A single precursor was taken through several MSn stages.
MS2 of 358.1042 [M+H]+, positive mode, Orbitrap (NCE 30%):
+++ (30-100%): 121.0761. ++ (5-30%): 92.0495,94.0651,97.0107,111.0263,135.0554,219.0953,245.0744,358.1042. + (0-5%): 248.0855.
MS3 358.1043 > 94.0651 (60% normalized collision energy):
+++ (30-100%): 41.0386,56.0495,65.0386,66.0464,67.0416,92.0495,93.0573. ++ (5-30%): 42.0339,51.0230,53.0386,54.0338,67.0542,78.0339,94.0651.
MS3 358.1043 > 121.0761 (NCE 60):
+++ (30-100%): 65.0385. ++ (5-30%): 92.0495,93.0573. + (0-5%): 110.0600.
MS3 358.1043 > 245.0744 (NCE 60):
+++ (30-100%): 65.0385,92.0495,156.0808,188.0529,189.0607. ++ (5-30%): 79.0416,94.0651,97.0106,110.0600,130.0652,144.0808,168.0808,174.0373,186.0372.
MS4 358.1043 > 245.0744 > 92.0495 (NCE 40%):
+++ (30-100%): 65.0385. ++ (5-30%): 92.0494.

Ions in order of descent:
C18H20N3OS2+ -(C12H12N2OS2)-> C6H8N+
C18H20N3OS2+ -(C11H11NOS2)-> C7H9N2+
C18H20N3OS2+ -(C5H7NS)-> C13H13N2OS+ -(C7H7NOS)-> C6H6N+
1. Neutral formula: C18H19N3OS2
2. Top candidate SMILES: O=C(NCc1cccs1)N(CCc1cccs1)Cc1cccnc1
